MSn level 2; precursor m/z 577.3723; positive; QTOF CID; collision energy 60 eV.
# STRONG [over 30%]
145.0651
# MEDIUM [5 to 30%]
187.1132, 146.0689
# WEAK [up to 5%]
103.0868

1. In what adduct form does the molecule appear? [2M+H]+
2. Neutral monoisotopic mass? 288.1838
3. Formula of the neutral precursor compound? C17H24N2O2
4. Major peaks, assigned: 187.1132 C13H15O+; 145.0651 C10H9O+
5. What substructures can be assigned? amide; secondary amine; benzene ring; furan
6. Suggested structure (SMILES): CCCCc1oc2ccccc2c1CNCC(=O)N(C)C
7. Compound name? 2-{[(2-butyl-1-benzofuran-3-yl)methyl]amino}-N,N-dimethylacetamide
